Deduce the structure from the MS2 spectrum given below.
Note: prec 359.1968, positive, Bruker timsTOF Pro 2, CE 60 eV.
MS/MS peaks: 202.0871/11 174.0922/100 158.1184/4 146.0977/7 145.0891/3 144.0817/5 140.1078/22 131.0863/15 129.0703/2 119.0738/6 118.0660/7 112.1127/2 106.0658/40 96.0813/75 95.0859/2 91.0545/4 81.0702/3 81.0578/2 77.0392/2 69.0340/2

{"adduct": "[M+H]+", "formula": "C20H26N2O4", "smiles": "O=C(O)CCC1CCCN(C(=O)Cc2ccc(N3CCCC3=O)cc2)C1", "name": "3-(1-{2-[4-(2-oxopyrrolidin-1-yl)phenyl]acetyl}piperidin-3-yl)propanoic acid"}
